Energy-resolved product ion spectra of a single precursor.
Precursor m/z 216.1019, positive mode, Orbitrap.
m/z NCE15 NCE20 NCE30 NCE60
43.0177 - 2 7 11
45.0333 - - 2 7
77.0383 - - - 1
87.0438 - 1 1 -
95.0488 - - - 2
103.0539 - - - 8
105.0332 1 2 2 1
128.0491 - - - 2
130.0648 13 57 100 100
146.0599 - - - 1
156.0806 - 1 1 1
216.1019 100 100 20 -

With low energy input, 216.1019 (C13H14NO2+) is the prominent product ion; with high energy input, 130.0648 (C9H8N+) is.
adduct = [M+H-H2O]+
formula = C13H15NO3
smiles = O=C(O)C1CCCN(C(=O)c2ccccc2)C1
